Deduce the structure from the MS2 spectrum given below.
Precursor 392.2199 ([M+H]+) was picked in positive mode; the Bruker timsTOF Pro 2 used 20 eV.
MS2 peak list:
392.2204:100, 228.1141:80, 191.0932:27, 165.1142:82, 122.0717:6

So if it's [M+H]+, the molecule itself is 392.2199 - 1.0073 = 391.2126 Da.
Elemental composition C21H25N7O (+1.4 ppm, RDBE 13), picked from 57 formulas within 10 ppm.
Peak-by-peak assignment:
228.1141 C13H14N3O+, loss of C8H12N4
191.0932 C9H11N4O+, loss of C12H15N3
165.1142 C8H13N4+, loss of C13H13N3O
122.0717 C6H8N3+, loss of C15H18N4O
Cleaved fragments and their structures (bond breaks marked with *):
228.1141 *C(=O)Nc1cnn(-c2cccc(C)c2)c1CC
191.0932 *C(=O)N1CCN(c2cnccn2)CC1
165.1142 *N1CCN(c2cnccn2)CC1
Our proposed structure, c1(CC)c(NC(=O)N2CCN(c3cnccn3)CC2)cnn1-c1cccc(C)c1, matches the formula C21H25N7O.
